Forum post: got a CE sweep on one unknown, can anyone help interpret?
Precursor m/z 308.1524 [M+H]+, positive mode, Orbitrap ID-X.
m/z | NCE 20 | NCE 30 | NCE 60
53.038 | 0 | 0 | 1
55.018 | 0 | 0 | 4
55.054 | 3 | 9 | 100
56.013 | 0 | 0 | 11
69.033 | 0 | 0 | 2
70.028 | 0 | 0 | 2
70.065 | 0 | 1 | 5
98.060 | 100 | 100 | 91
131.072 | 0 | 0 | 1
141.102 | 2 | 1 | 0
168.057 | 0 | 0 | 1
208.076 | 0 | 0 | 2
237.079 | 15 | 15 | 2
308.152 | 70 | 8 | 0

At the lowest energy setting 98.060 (C5H8NO+) is the base peak; at the highest, 55.054 (C4H7+) is.
1. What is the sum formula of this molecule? C16H22ClN3O
2. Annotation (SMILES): Cc1ccc(Cl)cc1N1CCN(C(=O)N2CCCC2)CC1
